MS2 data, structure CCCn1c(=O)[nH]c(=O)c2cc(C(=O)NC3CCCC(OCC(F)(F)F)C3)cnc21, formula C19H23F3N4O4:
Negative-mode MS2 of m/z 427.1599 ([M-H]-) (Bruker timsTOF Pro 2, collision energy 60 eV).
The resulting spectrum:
161.0717 (999)
204.0777 (569)
146.0486 (476)
131.0606 (262)
161.0791 (239)
143.0633 (229)
79.0008 (213)
133.0766 (140)
204.0896 (134)
76.0189 (121)
104.0383 (103)
81.0460 (100)
CCS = 208.1
